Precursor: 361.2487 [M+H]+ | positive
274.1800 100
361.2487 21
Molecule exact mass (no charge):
360.2413
Anyone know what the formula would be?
C21H32N2O3
Major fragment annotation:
274.1800 C17H24NO2+
What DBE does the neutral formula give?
7
Predicted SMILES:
C1CCN(C(=O)COc2cc(C)cc(C)c2)C(CCN2CCOCC2)C1
Which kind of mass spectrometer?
Orbitrap ID-X
Collision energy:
NCE 30
